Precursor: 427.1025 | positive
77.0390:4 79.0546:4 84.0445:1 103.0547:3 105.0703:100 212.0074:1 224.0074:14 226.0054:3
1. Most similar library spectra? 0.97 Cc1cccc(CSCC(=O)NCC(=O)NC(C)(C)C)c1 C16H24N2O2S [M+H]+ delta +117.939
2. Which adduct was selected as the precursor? [M+H]+
3. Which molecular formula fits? C22H23BrN2O2
4. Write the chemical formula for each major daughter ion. 224.0074 C10H11BrN+; 105.0703 C8H9+; 79.0546 C6H7+
5. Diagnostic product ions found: 77.0390 = phenyl
6. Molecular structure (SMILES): Cc1ccc(CN2C(=O)CCC2C(=O)Nc2cc3c(cc2Br)CCC3)cc1
7. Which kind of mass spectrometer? Bruker timsTOF Pro 2
8. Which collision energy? 40 eV
9. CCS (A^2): 199.8
